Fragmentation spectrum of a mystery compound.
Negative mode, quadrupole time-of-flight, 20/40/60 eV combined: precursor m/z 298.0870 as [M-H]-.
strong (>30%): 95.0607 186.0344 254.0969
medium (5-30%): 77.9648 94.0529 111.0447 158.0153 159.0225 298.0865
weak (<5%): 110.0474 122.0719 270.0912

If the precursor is [M-H]-, then M = 298.0870 + 1.0073 = 299.0943 Da.
At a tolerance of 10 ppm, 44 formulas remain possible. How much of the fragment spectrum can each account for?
C10H11F2N7O2 +0.2 ppm, 97%
C12H17N3O4S +1.0 ppm, 100%
C11H15FN5O2P -1.5 ppm, 97%
C7H18ClN7O2S +3.9 ppm, 100%
Coverage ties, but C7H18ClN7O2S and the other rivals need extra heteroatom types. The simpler C12H17N3O4S is right (+1.0 ppm; RDBE 6).
Diagnostic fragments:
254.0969 C11H16N3O2S-, loss of carbon dioxide (CO2)
186.0344 C6H8N3O2S-, loss of C6H8O2
158.0153 C5H6N2O2S-, loss of C7H10NO2
111.0447 C6H7O2-, loss of C6H9N3O2S
95.0607 C5H7N2-, loss of C7H9NO4S
The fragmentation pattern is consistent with Cc1n[nH]c(C)c1S(=O)(=O)N1CC2(CCC2)C1C(=O)O, formula C12H17N3O4S.
